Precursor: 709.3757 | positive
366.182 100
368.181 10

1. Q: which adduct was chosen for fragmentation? [2M+Na]+
2. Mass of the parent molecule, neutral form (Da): 343.1930
3. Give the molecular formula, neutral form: C16H29N3O3S
4. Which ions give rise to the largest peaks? 366.182 C16H29N3NaO3S+
5. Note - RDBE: 4
6. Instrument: Bruker timsTOF Pro 2
7. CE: 40 eV
8. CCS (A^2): 261.4
